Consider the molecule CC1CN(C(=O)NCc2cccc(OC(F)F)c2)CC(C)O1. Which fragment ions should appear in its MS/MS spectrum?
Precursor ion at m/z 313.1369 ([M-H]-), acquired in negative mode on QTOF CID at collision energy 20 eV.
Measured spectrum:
* 198.0357 / 100
* 198.0399 / 32
* 267.1151 / 17 <C13H16FN2O3->
* 267.1194 / 19
* 313.1315 / 8
CCS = 175.6
